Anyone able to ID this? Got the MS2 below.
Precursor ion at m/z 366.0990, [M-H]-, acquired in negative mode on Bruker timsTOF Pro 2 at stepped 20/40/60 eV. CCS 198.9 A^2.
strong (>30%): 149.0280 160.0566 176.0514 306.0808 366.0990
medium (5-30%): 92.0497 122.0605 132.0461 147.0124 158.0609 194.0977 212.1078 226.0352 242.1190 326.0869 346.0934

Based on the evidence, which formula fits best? C15H20F3NO4S. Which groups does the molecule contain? sulfonamide; benzene ring; trifluoromethyl. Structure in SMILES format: Cc1ccc(CNS(=O)(=O)CC2CCOC2)c(OCC(F)(F)F)c1.
